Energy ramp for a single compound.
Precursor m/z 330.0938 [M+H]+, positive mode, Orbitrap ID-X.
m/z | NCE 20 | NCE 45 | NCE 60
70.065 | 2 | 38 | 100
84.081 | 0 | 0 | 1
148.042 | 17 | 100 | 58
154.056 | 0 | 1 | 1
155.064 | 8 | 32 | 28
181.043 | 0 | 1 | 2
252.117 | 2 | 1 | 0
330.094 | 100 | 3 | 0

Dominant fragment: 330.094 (C13H20N3O3S2+) at low energy, 70.065 (C4H8N+) at high energy.
Question: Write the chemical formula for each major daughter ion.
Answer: 155.064 C7H11N2S+; 148.042 C5H10NO2S+; 70.065 C4H8N+
Question: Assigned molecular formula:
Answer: C13H19N3O3S2
Question: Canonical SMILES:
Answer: CS(=O)(=O)N1CCCC1C(=O)Nc1nc2c(s1)CCCC2
